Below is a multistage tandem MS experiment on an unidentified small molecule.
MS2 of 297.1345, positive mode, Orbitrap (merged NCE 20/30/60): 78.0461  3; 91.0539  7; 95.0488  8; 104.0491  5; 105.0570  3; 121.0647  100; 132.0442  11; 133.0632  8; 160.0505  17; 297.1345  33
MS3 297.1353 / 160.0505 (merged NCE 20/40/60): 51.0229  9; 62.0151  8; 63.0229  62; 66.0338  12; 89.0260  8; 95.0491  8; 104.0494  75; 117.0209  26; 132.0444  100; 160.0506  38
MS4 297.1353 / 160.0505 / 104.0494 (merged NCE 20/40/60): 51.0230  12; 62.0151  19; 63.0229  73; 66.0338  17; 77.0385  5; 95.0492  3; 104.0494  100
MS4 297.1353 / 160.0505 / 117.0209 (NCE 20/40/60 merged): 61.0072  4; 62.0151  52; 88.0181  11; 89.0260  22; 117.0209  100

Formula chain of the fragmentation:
C16H17N4O2+, minus C8H11NO gives C8H6N3O+, minus CN2O gives C7H6N+
C16H17N4O2+, minus C8H11NO gives C8H6N3O+, minus CH3N2 gives C7H3NO+
Question: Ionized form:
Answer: [M+H]+
Question: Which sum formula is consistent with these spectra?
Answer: C16H16N4O2
Question: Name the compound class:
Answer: Organoheterocyclic compounds > Benzotriazoles
Question: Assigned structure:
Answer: COc1ccc(CNC(=O)c2ccc3c(c2)nnn3C)cc1
Question: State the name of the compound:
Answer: N-[(4-METHOXYPHENYL)METHYL]-1-METHYL-1H-1,2,3-BENZOTRIAZOLE-5-CARBOXAMIDE
